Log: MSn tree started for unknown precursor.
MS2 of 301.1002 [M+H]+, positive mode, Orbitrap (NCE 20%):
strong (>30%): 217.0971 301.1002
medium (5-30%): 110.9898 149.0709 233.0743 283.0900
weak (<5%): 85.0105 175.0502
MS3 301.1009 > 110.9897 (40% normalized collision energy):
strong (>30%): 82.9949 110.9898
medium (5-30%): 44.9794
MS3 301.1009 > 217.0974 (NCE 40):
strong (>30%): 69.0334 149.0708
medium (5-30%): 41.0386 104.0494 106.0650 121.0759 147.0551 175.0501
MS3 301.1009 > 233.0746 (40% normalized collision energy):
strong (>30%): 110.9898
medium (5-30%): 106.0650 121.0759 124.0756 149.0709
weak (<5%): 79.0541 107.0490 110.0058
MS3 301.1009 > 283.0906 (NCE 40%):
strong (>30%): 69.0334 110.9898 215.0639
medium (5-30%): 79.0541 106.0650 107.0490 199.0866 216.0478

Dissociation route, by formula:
C16H17N2O2S+ -(C11H14N2O)-> C5H3OS+
C16H17N2O2S+ -(C4H4S)-> C12H13N2O2+
C16H17N2O2S+ -(C4H4O)-> C12H13N2OS+
C16H17N2O2S+ -(H2O)-> C16H15N2OS+
Q: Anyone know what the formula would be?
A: C16H16N2O2S
Q: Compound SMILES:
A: Cc1c(NC(=O)c2cccs2)cccc1NC(=O)C1CC1
